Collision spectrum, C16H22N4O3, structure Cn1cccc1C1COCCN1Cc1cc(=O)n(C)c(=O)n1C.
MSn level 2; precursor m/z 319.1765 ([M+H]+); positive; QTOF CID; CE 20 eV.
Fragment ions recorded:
s (>30%):
124.076 [C7H10NO+], 224.104 [C10H14N3O3+]
m (5-30%):
108.081 [C7H10N+], 196.108 [C9H14N3O2+], 319.177 [C16H23N4O3+]
w (<5%):
96.081 [C6H10N+], 150.092 [C9H12NO+]
Ion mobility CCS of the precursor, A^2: 170.6
